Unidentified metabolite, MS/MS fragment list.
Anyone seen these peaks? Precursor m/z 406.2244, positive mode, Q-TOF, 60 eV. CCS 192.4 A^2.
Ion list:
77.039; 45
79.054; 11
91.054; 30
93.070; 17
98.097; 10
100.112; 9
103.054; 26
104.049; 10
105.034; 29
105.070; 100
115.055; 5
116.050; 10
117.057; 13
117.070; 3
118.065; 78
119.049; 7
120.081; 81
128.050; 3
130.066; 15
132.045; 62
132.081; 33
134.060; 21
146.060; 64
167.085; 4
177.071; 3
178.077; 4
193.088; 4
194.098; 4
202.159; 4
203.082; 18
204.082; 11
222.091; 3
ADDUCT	[M+H]+
FORMULA	C23H27N5O2
GROUPS	amide, tertiary amine, benzene ring, piperidine
SMILES	CC1CCCCN1Cc1ccccc1CNC(=O)Cn1nnc2ccccc2c1=O
